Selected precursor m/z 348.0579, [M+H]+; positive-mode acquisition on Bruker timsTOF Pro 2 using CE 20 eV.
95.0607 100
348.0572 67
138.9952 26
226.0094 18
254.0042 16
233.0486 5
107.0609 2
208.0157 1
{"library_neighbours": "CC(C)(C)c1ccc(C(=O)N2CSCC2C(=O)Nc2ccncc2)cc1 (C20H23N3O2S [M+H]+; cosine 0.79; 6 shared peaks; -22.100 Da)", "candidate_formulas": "C16H14ClN3O2S (+3.2 ppm), C9H17Cl2FN5O2P (+7.3 ppm), C14H13F3NO4P (-8.1 ppm); 110 CHNOPSFCl formulas within 10 ppm", "formula": "C16H14ClN3O2S", "fragments": "254.0042 C11H9ClNO2S+, 226.0094 C10H9ClNOS+, 138.9952 C7H4ClO+, 95.0607 C5H7N2+", "rdbe": "11", "groups": "amide; thioether; benzene ring; pyridine; aryl chloride", "smiles": "c1cc(C(=O)N2CSCC2C(=O)Nc2ccncc2)ccc1Cl"}
